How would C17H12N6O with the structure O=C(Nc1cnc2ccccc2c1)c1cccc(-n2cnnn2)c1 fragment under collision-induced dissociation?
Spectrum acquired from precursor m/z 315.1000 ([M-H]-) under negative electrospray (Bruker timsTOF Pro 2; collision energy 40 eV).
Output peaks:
(287.0928,6) (244.0887,3) (169.0415,5) (143.0605,29) (117.0451,100) (116.0500,7) (116.0373,27) (90.0347,4)
